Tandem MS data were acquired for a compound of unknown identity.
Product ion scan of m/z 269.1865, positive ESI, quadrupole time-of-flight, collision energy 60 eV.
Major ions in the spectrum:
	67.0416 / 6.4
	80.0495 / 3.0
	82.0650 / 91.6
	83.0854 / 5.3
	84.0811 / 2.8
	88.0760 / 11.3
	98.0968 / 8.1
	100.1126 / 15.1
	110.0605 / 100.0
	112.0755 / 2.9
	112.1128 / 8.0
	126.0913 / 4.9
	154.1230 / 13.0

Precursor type [M+H]+; M(neutral) = 269.1865 - 1.0073 = 268.1792 Da.
Mass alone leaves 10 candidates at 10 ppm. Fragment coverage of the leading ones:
C7H24N8OS -0.6 ppm, 19%
C14H24N2O3 +2.0 ppm, 100%
C8H25N6O2P +5.8 ppm, 29%
C12H21FN6 -7.3 ppm, 59%
C7H21FN8O2 +7.7 ppm, 23%
Preferred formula C14H24N2O3 -- +2.0 ppm, RDBE 4, strongest fragment support.
Interpretation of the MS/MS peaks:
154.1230 C9H16NO+, loss of C5H9NO2
112.1128 C7H14N+, loss of C7H11NO3
110.0605 C6H8NO+, loss of C8H17NO2
100.1126 C6H14N+, loss of C8H11NO3
98.0968 C6H12N+, loss of C8H13NO3
88.0760 C4H10NO+, loss of C10H15NO2
83.0854 C6H11+, loss of C8H14N2O3
82.0650 C5H8N+, loss of C9H17NO3
67.0416 C4H5N+, loss of C10H20NO3
The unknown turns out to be 1-(2-methoxyethyl)-4-(3-methylpiperidine-1-carbonyl)pyrrolidin-2-one; its formula is C14H24N2O3 and its SMILES is COCCN1CC(C(=O)N2CCCC(C)C2)CC1=O.
